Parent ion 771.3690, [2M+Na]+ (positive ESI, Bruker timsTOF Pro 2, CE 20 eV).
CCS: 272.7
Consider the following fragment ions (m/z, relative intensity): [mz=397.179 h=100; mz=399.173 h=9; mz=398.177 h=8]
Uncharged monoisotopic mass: 374.1889
Anyone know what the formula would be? C18H26N6OS
